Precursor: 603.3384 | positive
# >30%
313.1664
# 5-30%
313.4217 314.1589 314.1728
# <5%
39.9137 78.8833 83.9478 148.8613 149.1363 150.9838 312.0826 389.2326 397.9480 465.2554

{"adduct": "[2M+Na]+", "formula": "C15H22N4O2", "instrument": "Bruker timsTOF Pro 2", "collision_energy": "20 eV", "ccs": "250.2"}
